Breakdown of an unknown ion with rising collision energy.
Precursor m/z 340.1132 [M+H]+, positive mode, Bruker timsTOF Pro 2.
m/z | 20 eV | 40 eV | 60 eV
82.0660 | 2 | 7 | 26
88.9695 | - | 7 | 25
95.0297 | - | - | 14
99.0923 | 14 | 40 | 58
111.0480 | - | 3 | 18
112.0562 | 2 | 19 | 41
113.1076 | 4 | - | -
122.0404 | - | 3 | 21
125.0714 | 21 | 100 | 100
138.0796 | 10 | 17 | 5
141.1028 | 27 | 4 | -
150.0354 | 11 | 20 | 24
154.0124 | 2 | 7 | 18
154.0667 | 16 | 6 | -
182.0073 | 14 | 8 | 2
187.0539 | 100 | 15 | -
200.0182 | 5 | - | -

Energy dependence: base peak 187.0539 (C7H11N2O2S+) at low CE -> 125.0714 (C6H9N2O+) at high CE.
1. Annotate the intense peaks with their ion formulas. 187.0539 C7H11N2O2S+; 182.0073 C8H5FNOS+; 154.0667 C8H9FNO+; 154.0124 C7H5FNS+; 150.0354 C8H5FNO+; 141.1028 C7H13N2O+; 125.0714 C6H9N2O+; 122.0404 C7H5FN+
2. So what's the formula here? C15H18FN3O3S
3. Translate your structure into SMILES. CC(C)Cc1noc(CS(=O)CC(=O)Nc2cccc(F)c2)n1
